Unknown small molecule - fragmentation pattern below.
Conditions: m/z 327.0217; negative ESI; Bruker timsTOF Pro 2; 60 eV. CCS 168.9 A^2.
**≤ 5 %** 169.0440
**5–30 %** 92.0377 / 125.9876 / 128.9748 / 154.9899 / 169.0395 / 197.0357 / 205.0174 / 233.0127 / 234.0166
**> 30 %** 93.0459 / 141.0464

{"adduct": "[M-H]-", "neutral_mass": "328.0285", "formula": "C13H13ClN2O4S", "name": "4-chloro-2,5-dimethoxy-N-(pyridin-4-yl)benzene-1-sulfonamide", "smiles": "COc1cc(S(=O)(=O)Nc2ccncc2)c(OC)cc1Cl"}
